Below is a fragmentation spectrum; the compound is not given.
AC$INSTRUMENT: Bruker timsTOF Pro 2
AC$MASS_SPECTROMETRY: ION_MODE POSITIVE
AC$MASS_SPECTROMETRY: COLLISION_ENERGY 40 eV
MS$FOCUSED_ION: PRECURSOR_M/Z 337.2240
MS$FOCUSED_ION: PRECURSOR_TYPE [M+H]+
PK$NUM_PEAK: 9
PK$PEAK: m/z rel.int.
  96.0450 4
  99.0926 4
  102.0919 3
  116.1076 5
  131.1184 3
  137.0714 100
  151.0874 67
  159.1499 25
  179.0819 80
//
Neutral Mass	336.2161
Precursor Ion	C17H29N4O3+
Fragments	179.0819 C9H11N2O2+, 151.0874 C8H11N2O+, 137.0714 C7H9N2O+
Formula	C17H28N4O3
Rdbe	6
Groups	amide; methoxy; tertiary amine; pyrimidine
Smiles	COCCN1CCCN(C(=O)CCc2c(C)nc(C)[nH]c2=O)CC1
